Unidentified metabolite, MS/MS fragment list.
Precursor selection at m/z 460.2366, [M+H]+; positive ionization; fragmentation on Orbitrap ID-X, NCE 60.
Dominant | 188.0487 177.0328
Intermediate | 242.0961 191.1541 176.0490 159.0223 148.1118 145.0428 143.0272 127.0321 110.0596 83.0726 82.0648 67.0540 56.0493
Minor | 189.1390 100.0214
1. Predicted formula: C23H33N5O3S
2. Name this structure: 1-(2,5-DIMETHYLPHENYL)-4-{1-[(1-ETHYL-1H-IMIDAZOL-4-YL)SULFONYL]PIPERIDINE-4-CARBONYL}PIPERAZINE
3. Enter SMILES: CCn1cnc(S(=O)(=O)N2CCC(C(=O)N3CCN(c4cc(C)ccc4C)CC3)CC2)c1
